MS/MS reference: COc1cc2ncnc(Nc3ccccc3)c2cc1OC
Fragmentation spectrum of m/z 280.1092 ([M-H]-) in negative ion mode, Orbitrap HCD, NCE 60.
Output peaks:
strong (>30%): 222.0667 [C13H8N3O-]
medium (5-30%): 167.0611 194.0718 204.0562 [C13H6N3-] 221.0590 [C13H7N3O-] 234.0667 [C14H8N3O-] 236.0824 [C14H10N3O-] 249.0539 [C14H7N3O2-] 250.0616 [C14H8N3O2-]
weak (<5%): 118.0295 195.0559 220.0511 [C13H6N3O-] 264.0774 [C15H10N3O2-]
